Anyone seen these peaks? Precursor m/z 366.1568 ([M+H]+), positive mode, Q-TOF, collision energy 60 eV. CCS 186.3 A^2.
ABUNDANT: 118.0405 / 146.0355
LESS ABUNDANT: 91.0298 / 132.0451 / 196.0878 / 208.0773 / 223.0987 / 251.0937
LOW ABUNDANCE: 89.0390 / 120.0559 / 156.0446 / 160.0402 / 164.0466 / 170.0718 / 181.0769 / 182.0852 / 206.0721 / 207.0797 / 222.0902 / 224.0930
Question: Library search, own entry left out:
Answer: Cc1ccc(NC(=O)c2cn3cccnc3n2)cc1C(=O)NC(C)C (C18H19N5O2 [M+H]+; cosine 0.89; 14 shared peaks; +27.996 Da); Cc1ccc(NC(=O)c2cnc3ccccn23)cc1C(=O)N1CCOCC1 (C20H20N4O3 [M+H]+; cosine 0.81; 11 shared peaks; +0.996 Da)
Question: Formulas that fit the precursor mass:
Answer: C19H19N5O3 (+2.0 ppm), C14H27F4NOS2 (+6.9 ppm), C12H26ClF2N3O5 (-9.3 ppm), C11H26F3N5OS2 (-9.8 ppm); 73 CHNOPSFCl formulas within 10 ppm
Question: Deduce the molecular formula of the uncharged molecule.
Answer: C19H19N5O3
Question: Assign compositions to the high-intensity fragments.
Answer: 251.0937 C14H11N4O+, 223.0987 C13H11N4+, 182.0852 C12H10N2+, 146.0355 C7H4N3O+, 132.0451 C8H6NO+, 120.0559 C6H6N3+, 118.0405 C6H4N3+, 89.0390 C7H5+
Question: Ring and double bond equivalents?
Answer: 13
Question: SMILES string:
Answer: Cc1ccc(NC(=O)c2cn3cccnc3n2)cc1C(=O)N1CCOCC1
